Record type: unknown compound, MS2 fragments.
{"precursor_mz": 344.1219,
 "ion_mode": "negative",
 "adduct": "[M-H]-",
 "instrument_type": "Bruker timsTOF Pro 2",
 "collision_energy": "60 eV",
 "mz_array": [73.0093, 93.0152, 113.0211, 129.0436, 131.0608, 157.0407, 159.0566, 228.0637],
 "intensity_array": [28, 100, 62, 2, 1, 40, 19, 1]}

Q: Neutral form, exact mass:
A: 345.1289
Q: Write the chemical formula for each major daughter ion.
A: 159.0566 C9H7N2O-, 157.0407 C9H5N2O-, 113.0211 C6H3F2-
Q: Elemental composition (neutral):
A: C18H17F2N3O2
Q: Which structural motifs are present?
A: amide, urea, benzene ring, aryl fluoride
Q: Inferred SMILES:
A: CCNC(=O)N1CCc2ccc(NC(=O)c3cc(F)cc(F)c3)cc21
